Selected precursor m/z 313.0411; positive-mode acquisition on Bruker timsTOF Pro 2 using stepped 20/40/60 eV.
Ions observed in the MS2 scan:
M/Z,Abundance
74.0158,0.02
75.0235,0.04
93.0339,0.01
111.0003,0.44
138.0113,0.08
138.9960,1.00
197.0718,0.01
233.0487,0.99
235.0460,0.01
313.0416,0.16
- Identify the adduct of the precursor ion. [M+H]+
- Which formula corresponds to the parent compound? C13H13ClN2O3S
- What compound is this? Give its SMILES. CS(=O)(=O)C1(c2noc(-c3ccccc3Cl)n2)CCC1
